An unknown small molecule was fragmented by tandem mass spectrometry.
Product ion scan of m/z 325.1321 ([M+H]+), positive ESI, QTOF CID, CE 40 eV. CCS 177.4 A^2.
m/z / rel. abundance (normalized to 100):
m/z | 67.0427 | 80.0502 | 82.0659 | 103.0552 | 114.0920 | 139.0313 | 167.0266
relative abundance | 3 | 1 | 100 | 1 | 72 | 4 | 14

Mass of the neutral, [M+H]+ basis: 325.1321 - 1.0073 = 324.1248 Da
Elemental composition C16H21ClN2O3 (+2.3 ppm, RDBE 7), picked from 49 formulas within 10 ppm.
How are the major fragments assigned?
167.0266 C9H8ClO+, loss of C7H14N2O2
139.0313 C8H8Cl+, loss of C8H14N2O3
114.0920 C6H12NO+, loss of C10H10ClNO2
82.0659 C5H8N+, loss of C11H14ClNO3
Possible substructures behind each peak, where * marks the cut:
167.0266 *Cc1cc(Cl)cc2c1OCC2
114.0920 *C1CC(OC)CN1C
82.0659 *C1CC(*)N(C)C1
Note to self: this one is COC1CC(C(=O)NCc2cc(Cl)cc3c2OCC3)N(C)C1, C16H21ClN2O3.
Positional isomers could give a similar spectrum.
